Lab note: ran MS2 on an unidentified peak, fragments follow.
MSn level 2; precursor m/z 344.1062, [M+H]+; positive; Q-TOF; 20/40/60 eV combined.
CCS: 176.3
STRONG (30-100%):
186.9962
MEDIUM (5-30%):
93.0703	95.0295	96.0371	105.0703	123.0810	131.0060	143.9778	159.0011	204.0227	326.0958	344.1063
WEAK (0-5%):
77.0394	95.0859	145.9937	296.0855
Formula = C16H19ClFNO4
Groups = amide; alcohol; methoxy; benzene ring; aryl fluoride; aryl chloride
Smiles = C1(O)CC(NC(=O)c2cc(OC)cc(Cl)c2F)C12CCOCC2
